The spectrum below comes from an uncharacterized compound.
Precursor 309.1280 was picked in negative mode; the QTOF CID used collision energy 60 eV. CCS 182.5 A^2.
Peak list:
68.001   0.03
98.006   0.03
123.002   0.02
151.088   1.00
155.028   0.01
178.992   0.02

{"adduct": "[M-H]-", "neutral_mass": "310.1351", "precursor_ion": "C15H21N2O3S-", "formula": "C15H22N2O3S", "rdbe": "6", "groups": "ester, amide, methoxy, thiazole", "smiles": "COC(=O)c1nc(NC(=O)C2(C)CCCC2)sc1C(C)C"}
